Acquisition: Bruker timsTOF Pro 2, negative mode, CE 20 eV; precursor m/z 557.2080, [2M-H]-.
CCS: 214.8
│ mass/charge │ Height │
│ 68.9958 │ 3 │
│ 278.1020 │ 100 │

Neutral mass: 279.1082
Suggest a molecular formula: C12H16F3NO3
Which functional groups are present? carboxylic acid; amide; trifluoromethyl
Compound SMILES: O=C(O)C1CC1C(=O)NC(C1CCCC1)C(F)(F)F
